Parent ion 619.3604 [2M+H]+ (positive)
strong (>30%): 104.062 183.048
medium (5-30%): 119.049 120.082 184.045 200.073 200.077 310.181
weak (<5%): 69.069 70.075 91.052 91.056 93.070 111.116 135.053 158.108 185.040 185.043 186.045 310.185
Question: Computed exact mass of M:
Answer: 309.1763
Question: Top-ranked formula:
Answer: C17H27NO2S
Question: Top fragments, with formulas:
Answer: 200.073 C9H14NO2S+, 183.048 C9H11O2S+, 120.082 C8H10N+, 104.062 C8H8+, 69.069 C5H9+
Question: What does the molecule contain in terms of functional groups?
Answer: sulfone; secondary amine; benzene ring
Question: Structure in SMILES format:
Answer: CC1CCC(NCc2ccc(CS(C)(=O)=O)cc2)CC1C
Question: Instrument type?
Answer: Bruker timsTOF Pro 2
Question: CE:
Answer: 60 eV
Question: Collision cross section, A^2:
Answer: 242.2
